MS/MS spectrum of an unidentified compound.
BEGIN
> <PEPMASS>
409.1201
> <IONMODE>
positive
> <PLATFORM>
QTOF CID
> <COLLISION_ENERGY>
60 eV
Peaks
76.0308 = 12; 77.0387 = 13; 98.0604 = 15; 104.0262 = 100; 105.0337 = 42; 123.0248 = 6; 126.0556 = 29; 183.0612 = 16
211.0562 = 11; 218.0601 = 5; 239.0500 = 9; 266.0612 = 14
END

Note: [M+H]+ assumed; M = 409.1201 - 1.0073 = 408.1128 Da.
Accurate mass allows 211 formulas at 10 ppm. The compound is C22H17FN2O5 (+1.7 ppm, 15 rings plus double bonds).
Going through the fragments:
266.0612 C16H9FNO2+, loss of C6H9NO3
218.0601 C15H8NO+, loss of C7H10FNO4
105.0337 C7H5O+, loss of C15H13FN2O4; benzoyl
104.0262 C7H4O+, loss of C15H14FN2O4
98.0604 C5H8NO+, loss of C17H10FNO4
77.0387 C6H5+, loss of C16H13FN2O5; phenyl
76.0308 C6H4+, loss of C16H14FN2O5
Portions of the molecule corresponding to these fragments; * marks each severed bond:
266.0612 *C(=O)c1ccccc1-c1ncc(-c2ccc(F)cc2)o1
218.0601 *c1ccc(-c2cnc(-c3ccccc3*)o2)cc1
105.0337 *C(=O)c1ccccc1*
104.0262 *C(=O)c1ccccc1*
Note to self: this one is C1CC(=O)N(CCOC(=O)c2ccccc2-c2ncc(-c3ccc(F)cc3)o2)C1=O, C22H17FN2O5.
